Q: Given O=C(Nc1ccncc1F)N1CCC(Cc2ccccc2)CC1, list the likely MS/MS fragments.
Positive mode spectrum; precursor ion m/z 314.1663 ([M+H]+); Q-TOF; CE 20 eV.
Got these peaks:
tall: 139.031 [C6H4FN2O+], 176.144, 314.166 [C18H21FN3O+]
medium: 202.123 [C13H16NO+]
short: 114.036
CCS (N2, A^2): 184.3
